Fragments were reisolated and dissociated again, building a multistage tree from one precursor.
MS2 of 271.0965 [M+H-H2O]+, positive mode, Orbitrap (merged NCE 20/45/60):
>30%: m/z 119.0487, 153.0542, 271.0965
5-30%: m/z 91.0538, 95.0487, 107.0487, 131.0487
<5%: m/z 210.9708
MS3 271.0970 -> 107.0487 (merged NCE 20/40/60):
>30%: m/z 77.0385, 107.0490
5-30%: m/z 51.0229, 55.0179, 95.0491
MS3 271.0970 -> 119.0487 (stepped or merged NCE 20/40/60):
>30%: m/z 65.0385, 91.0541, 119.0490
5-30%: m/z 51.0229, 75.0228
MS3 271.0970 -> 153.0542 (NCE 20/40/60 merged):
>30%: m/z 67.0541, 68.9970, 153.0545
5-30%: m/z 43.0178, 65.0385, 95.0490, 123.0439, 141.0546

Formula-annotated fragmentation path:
C16H15O4+ -(C9H8O3)-> C7H7O+
C16H15O4+ -(C8H8O3)-> C8H7O+
C16H15O4+ -(C8H6O)-> C8H9O3+
Determine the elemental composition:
C16H16O5
Putative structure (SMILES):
COc1cc(O)cc(O)c1CCC(=O)c1ccc(O)cc1
Structure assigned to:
Loureirin D
